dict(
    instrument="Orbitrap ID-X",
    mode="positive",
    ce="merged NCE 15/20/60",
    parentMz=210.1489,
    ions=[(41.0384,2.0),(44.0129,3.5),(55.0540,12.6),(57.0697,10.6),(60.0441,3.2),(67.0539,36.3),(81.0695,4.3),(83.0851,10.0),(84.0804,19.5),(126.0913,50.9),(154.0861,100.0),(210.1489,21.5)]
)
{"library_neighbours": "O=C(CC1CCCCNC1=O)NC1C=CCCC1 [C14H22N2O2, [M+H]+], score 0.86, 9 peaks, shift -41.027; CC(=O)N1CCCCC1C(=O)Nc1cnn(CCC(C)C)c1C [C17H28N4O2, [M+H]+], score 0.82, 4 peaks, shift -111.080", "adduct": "[M+H-H2O]+", "formula": "C12H21NO3", "diagnostic_ions": "57.0697 = butyl cation", "smiles": "CC(C)(C)NC(=O)CC1(C(=O)O)CCCC1", "name": "1-[(tert-butylcarbamoyl)methyl]cyclopentane-1-carboxylic acid"}
